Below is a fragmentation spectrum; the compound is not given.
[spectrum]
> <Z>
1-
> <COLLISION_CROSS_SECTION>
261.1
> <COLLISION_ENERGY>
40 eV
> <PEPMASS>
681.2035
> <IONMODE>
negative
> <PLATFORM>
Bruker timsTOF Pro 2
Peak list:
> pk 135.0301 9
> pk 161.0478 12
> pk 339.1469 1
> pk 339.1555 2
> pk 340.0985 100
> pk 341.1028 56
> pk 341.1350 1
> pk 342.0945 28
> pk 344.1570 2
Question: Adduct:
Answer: [2M-H]-
Question: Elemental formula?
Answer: C15H15N7OS
Question: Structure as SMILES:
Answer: CCc1cc2c(NC(C)c3nnc4c(=O)[nH]ccn34)ncnc2s1
Question: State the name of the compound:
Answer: 3-[1-({6-ethylthieno[2,3-d]pyrimidin-4-yl}amino)ethyl]-7H,8H-[1,2,4]triazolo[4,3-a]pyrazin-8-one
